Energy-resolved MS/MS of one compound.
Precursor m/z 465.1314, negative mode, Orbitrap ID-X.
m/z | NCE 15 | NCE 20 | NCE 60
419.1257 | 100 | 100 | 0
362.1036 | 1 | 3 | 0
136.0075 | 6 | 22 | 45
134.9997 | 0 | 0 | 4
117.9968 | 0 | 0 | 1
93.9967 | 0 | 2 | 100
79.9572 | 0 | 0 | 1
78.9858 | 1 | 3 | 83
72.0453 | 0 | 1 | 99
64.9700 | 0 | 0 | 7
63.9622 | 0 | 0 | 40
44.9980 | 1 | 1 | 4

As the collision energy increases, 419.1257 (C18H22F3N2O4S-) gives way to 93.9967 (CH4NO2S-) as the dominant ion.
Q: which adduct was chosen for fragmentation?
[M+HCOO]-
MS2 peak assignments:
419.1257 C18H22F3N2O4S-, 136.0075 C3H6NO3S-, 93.9967 CH4NO2S-, 78.9858 CH3O2S-, 72.0453 C3H6NO-, 63.9622 O2S-
Top-ranked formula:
C18H23F3N2O4S
SMILES:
O=C(CS(=O)(=O)C1CCN(C(=O)CCc2ccc(C(F)(F)F)cc2)CC1)NC
